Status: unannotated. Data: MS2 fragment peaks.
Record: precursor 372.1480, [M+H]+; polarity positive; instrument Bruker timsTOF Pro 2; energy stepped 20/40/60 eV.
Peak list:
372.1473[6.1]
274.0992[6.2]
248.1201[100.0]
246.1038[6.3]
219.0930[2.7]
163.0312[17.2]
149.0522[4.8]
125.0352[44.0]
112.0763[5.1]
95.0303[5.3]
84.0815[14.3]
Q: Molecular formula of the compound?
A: C18H18FN5O3
Q: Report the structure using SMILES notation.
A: Cc1cc(NC(=O)N2CCCC(c3nc(-c4cccc(F)c4)no3)C2)no1
Q: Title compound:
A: 3-[3-(3-fluorophenyl)-1,2,4-oxadiazol-5-yl]-N-(5-methyl-1,2-oxazol-3-yl)piperidine-1-carboxamide
